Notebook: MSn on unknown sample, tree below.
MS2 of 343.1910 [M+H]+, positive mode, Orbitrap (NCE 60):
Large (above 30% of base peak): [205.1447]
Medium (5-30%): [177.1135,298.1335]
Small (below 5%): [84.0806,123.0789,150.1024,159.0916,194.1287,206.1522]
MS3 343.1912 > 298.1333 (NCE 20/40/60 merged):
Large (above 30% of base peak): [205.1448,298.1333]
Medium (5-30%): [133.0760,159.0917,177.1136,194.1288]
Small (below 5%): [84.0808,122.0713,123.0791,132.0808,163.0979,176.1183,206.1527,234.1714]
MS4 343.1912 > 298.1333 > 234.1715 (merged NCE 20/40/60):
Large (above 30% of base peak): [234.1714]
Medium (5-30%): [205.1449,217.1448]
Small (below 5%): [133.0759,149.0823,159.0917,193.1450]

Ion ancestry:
C14H27N6O2S+ -(C2H7N)-> C12H20N5O2S+ -(O2S)-> C12H20N5+
{"formula": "C14H26N6O2S", "smiles": "Cc1cc(N2CCCCC2)nc(NCCNS(=O)(=O)N(C)C)n1"}
